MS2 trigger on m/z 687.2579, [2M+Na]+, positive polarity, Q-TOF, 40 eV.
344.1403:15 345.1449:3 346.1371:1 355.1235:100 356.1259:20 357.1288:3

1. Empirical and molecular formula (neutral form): C18H18F2N2O2
2. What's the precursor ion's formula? C36H36F4N4NaO4+
